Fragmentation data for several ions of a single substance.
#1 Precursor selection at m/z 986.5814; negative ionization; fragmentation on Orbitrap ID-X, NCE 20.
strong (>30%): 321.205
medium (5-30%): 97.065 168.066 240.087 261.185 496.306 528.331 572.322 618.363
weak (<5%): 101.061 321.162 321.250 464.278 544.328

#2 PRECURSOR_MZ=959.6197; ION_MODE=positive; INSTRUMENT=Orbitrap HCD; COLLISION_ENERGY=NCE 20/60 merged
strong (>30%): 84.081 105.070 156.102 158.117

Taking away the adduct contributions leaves 941.5832 from 986.5814 as [M+HCOO]-, 941.5859 from 959.6197 as [M+NH4]+.
Question: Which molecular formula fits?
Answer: C53H83NO13
Question: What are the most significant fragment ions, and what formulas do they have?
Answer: from the [M+NH4]+ precursor, 158.117 C8H16NO2+, 156.102 C8H14NO2+, 105.070 C8H9+, 84.081 C5H10N+
Question: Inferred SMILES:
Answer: CCOC(=O)C1CCCCN1C(=O)C(=O)C1(O)OC(CC(OC)C(C)=CC=CC=CC(C)CC(C)C(=O)C(OC)C(O)C(C)=CC(C)C(=O)C=CC(C)CC2CCC(O)C(OC)C2)CCC1C
Question: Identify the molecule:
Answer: Seco Rapamycin ethyl ester
